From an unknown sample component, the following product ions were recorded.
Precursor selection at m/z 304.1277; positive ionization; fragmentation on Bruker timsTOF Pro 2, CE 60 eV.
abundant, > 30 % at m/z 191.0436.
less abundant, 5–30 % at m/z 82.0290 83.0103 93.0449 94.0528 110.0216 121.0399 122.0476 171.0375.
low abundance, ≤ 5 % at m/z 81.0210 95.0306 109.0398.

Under [M+H]+, neutral M equals 304.1277 - 1.0073 = 303.1204 Da.
Searched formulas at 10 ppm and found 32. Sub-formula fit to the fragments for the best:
C9H18N7O3P -1.5 ppm, 100%
C10H18ClN7O2 -2.1 ppm, 98%
C13H16F3N3O2 +3.2 ppm, 100%
C11H13N9O2 +4.0 ppm, 98%
C11H21N5OS2 +5.5 ppm, 98%
Tied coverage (C13H16F3N3O2 / C9H18N7O3P). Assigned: C13H16F3N3O2 | +3.2 ppm | RDBE 6
Peak-by-peak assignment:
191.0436 C7H6F3N2O+, loss of C6H11NO
122.0476 C6H6N2O+, loss of C7H11F3NO
121.0399 C6H5N2O+, loss of C7H12F3NO
94.0528 C5H6N2+, loss of C8H11F3NO2
93.0449 C5H5N2+, loss of C8H12F3NO2
83.0103 C2H2F3+, loss of C11H15N3O2
82.0290 C4H4NO+, loss of C9H13F3N2O
Substructures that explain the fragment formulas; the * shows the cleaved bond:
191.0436 *C(=O)c1cn(CC(F)(F)F)nc1C
122.0476 *Cn1cc(C(*)=O)c(C)n1
121.0399 *Cn1cc(C(*)=O)c(C)n1
94.0528 *Cn1cc(*)c(C)n1
Solution: 5-[3-methyl-1-(2,2,2-trifluoroethyl)-1H-pyrazole-4-carbonyl]-5-azaspiro[2.4]heptan-7-ol (C13H16F3N3O2), SMILES C12(CC1)CN(C(=O)c1cn(CC(F)(F)F)nc1C)CC2O.
